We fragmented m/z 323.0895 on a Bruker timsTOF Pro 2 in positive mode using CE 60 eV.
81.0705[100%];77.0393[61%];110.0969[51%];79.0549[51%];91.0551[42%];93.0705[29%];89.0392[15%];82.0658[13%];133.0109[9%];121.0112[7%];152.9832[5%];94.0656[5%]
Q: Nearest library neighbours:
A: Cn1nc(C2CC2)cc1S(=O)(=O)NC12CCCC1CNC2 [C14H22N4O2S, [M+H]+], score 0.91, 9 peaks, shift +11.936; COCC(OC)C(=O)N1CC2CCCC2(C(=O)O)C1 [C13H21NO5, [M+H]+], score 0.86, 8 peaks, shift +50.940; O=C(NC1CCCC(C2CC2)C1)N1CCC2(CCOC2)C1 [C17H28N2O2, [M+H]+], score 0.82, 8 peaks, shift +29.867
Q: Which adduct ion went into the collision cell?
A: [M+H]+
Q: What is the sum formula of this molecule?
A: C15H18N2O2S2
Q: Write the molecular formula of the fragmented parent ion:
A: C15H19N2O2S2+
Q: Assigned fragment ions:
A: 133.0109 C8H5S+, 110.0969 C7H12N+, 93.0705 C7H9+, 91.0551 C7H7+, 82.0658 C5H8N+, 81.0705 C6H9+, 79.0549 C6H7+, 77.0393 C6H5+
Q: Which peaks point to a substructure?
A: 77.0393 = phenyl
Q: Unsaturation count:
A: 8
Q: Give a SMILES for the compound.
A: O=S(=O)(NC12CCCC1CNC2)c1cc2ccccc2s1
Q: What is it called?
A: rac-N-[(3aR,6aS)-octahydrocyclopenta[c]pyrrol-3a-yl]-1-benzothiophene-2-sulfonamide
